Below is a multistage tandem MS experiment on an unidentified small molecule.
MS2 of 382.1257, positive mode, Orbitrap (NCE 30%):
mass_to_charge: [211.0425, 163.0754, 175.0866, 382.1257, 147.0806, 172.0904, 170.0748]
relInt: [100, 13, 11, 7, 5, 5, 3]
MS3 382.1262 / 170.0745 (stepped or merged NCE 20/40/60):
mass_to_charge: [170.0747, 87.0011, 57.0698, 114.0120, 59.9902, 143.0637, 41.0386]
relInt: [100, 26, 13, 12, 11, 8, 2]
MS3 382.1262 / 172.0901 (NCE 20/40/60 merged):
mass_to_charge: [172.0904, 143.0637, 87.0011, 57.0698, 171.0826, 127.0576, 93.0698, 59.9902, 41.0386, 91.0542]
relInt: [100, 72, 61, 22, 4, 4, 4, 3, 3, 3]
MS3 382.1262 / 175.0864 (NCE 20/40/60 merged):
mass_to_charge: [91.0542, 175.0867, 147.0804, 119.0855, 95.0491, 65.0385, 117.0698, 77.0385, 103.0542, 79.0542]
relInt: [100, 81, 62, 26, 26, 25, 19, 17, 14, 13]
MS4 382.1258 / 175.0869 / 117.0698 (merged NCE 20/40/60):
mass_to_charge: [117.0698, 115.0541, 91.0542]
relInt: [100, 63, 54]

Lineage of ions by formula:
C17H24N3O3S2+, minus C10H12O3S gives C7H12N3S+
C17H24N3O3S2+, minus C10H10O3S gives C7H14N3S+
Question: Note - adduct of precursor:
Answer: [M+H]+
Question: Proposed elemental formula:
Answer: C17H23N3O3S2
Question: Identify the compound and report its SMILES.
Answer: CC1(C)Cc2cc(S(=O)(=O)NCc3nnc(C(C)(C)C)s3)ccc2O1
